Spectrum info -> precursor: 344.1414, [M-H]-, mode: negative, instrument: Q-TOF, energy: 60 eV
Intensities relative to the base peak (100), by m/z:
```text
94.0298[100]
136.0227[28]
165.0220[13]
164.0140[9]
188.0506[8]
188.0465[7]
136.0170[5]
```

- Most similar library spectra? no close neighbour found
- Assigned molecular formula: C18H20FN3O3
- Can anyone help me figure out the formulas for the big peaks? 94.0298 C5H4NO-
- Proposed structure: O=C(NCc1ccc(Oc2cccnc2)c(F)c1)N1CCCC1CO
